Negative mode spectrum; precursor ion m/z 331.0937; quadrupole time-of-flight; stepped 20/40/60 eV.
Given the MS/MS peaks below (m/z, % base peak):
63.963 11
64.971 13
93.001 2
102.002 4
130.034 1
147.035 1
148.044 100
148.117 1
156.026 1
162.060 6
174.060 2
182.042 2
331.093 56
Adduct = [M-H]-
Formula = C14H18F2N2O3S
Fragments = 162.060 C6H12NO2S-; 148.044 C5H10NO2S-; 102.002 C3H4NOS-; 64.971 HO2S-; 63.963 O2S-
Groups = amide; sulfonamide; benzene ring; aryl fluoride
Smiles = C1CCC1CNS(=O)(=O)CCNC(=O)c1cc(F)cc(F)c1
